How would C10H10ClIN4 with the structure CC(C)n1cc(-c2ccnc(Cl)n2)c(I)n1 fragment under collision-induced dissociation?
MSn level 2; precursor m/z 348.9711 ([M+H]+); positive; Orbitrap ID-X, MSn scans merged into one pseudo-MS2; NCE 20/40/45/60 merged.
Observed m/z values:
m/z: 348.9708, 306.9242, 145.0508, 179.0119, 153.0088, 118.0399, 143.0352, 89.0133, 64.0181, 180.0197, 104.0369, 270.9479, 116.0243, 77.0260, 108.0318, 117.0322, 144.0430, 92.0369
rel_int: 100, 69, 46, 44, 14, 9, 9, 8, 7, 6, 6, 5, 4, 4, 4, 4, 3, 3
annotation: C10H11ClIN4+, C7H5ClIN4+, C7H5N4+, C7H4ClN4+, -, -, C7H3N4+, -, C4H2N+, C7H5ClN4+, -, C7H4IN4+, -, -, -, -, C7H4N4+, -
